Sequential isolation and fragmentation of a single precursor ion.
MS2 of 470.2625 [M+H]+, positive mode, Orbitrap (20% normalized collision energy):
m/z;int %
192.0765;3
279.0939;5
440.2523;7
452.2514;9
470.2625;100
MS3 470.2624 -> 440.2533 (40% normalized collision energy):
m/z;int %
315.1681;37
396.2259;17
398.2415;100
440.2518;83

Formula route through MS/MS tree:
C22H32N9O3+ -(CH2O)-> C21H30N9O2+
Elemental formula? C22H31N9O3. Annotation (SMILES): CCn1nc(C2CCN(C(=O)CCO)CC2)nc1-c1cnc(N)c(-c2nnc(C(C)(C)C)o2)n1.
